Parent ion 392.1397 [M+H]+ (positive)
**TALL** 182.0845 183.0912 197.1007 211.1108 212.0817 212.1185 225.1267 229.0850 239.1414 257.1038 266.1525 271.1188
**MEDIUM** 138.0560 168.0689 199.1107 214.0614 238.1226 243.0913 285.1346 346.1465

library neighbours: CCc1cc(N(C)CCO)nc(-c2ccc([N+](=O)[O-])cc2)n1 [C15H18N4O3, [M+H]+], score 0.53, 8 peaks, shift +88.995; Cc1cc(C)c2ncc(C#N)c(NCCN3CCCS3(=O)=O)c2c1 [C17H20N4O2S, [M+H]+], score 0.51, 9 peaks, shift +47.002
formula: C17H21N5O4S
smiles: N1(S(C)(=O)=O)CCN(c2cc(CC)nc(-c3ccc([N+](=O)[O-])cc3)n2)CC1
instrument: Bruker timsTOF Pro 2
collision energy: 60 eV
ccs: 193.4
